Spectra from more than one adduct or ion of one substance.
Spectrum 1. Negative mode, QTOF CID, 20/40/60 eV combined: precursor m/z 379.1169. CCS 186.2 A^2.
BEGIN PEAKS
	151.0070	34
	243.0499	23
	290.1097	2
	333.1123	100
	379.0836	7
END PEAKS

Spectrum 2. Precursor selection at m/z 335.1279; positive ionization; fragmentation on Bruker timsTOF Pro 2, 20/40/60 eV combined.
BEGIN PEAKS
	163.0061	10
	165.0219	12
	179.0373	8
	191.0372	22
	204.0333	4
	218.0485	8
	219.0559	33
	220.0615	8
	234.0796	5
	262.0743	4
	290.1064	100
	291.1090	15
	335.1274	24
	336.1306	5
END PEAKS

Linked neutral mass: 334.1187 from 379.1169 as [M+HCOO]-; 334.1206 from 335.1279 as [M+H]+
Provide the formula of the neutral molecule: C16H19ClN4O2
Assign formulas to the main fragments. from the [M+HCOO]- precursor, 333.1123 C16H18ClN4O2-, 151.0070 C7H4ClN2-
Proposed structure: N#Cc1c(Cl)cccc1N1CCN(C2(C(N)=O)CCOC2)CC1
